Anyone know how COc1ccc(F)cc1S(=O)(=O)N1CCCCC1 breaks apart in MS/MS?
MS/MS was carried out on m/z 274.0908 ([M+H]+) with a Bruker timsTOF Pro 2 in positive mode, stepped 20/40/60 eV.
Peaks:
> 30 %: 84.0813, 189.0023, 274.0911
5–30 %: 75.0232, 95.0298, 97.0455
≤ 5 %: 74.0158, 77.0393, 110.0172, 113.0403, 141.0355
Ion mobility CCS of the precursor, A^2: 151.6
